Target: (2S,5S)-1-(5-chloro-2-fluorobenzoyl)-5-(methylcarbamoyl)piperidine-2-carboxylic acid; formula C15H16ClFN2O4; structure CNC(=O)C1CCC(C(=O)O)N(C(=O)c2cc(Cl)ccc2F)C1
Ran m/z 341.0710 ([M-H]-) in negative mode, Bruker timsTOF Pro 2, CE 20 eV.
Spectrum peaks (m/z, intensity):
(110.061 : 2.3) <C6H8NO->,(128.992 : 26.2) <C6H3ClF->,(139.088 : 6.6) <C7H11N2O->,(164.998 : 14.0),(166.007 : 26.3) <C8H5ClNO->,(167.083 : 2.1),(178.006 : 20.0) <C9H5ClNO->,(218.038 : 11.9) <C12H9ClNO->,(220.054 : 11.0) <C12H11ClNO->,(246.032 : 2.0) <C13H9ClNO2->,(261.104 : 6.5) <C14H14FN2O2->,(269.086 : 13.0) <C13H15ClFN2O->,(275.060 : 4.1) <C14H12ClN2O2->,(277.075 : 99.3) <C14H14ClN2O2->,(297.081 : 9.8) <C14H15ClFN2O2->,(321.064 : 100.0) <C15H14ClN2O4->,(341.071 : 63.1) <C15H15ClFN2O4->
